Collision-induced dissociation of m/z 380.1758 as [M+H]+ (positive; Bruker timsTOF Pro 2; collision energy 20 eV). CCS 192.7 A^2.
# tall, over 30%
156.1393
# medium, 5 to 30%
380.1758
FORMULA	C17H25N5O3S
FRAGMENTS	156.1393 C9H18NO+
SMILES	CCC1(CO)CCCN(Cc2nnnn2-c2ccc(S(C)(=O)=O)cc2)C1
NAME	(3-ethyl-1-{[1-(4-methanesulfonylphenyl)-1H-1,2,3,4-tetrazol-5-yl]methyl}piperidin-3-yl)methanol
